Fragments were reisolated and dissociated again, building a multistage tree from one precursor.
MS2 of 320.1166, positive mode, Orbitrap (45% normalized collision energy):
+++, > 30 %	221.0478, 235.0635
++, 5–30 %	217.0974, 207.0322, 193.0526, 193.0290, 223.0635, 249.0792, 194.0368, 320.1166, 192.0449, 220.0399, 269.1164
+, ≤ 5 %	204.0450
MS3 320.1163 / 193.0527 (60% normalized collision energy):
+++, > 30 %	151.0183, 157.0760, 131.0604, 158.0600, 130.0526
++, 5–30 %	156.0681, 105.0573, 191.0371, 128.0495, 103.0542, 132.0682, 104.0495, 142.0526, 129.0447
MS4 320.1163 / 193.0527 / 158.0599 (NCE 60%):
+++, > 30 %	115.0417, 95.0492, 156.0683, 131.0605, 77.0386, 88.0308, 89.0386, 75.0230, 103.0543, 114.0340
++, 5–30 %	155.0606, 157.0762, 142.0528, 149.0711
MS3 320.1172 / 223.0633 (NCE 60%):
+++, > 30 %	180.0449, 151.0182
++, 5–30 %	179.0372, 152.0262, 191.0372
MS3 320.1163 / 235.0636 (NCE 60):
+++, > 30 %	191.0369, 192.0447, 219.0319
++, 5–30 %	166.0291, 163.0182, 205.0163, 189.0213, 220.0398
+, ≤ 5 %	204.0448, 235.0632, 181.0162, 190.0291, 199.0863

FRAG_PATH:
C16H19ClN3O2+, minus C6H9NO2 gives C10H10ClN2+
C16H19ClN3O2+, minus C5H7NO gives C11H12ClN2O+
C16H19ClN3O2+, minus C4H7NO gives C12H12ClN2O+
adduct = [M+H]+
formula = C16H18ClN3O2
smiles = COc1ccc2ncc(Cl)c(N(C)CC(=O)NC3CC3)c2c1
